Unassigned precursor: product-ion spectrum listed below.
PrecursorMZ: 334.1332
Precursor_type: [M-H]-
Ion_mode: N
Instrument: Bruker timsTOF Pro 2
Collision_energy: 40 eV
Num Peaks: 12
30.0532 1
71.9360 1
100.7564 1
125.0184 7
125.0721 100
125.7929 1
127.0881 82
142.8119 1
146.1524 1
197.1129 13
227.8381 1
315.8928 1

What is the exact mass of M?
335.1401
Give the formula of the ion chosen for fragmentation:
C17H21ClN3O2-
Annotated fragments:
127.0881 C6H11N2O-; 125.0721 C6H9N2O-; 125.0184 C7H6Cl-
Assignment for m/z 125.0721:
C6H9N2O-
The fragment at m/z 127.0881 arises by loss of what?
C11H10ClNO
What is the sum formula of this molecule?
C17H22ClN3O2
What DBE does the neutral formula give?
8
Predicted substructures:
lactam, urea, benzene ring, piperazine, aryl chloride
Which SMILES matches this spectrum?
CCN1CCN(C(=O)NC2CC(c3ccc(Cl)cc3)C2)CC1=O
